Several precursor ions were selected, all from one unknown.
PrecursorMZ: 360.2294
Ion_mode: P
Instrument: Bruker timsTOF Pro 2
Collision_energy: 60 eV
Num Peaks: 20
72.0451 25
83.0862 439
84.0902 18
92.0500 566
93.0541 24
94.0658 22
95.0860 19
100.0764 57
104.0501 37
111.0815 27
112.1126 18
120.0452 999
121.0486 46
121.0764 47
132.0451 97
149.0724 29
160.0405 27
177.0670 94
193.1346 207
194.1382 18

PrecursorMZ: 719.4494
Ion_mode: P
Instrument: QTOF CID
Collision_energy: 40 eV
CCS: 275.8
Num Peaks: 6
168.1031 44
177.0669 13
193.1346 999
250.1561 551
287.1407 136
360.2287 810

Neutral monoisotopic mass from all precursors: 359.2221 from 360.2294 as [M+H]+; 359.2211 from 719.4494 as [2M+H]+.
Q: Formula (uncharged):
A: C20H29N3O3
Q: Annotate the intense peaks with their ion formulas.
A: from the [M+H]+ precursor, 193.1346 C11H17N2O+, 132.0451 C8H6NO+, 120.0452 C7H6NO+, 92.0500 C6H6N+, 83.0862 C6H11+
Q: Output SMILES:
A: CCN(CC)C(=O)c1cccc(NC(=O)CNC(=O)C2CCCCC2)c1
Q: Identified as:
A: 3-[2-(cyclohexylformamido)acetamido]-N,N-diethylbenzamide
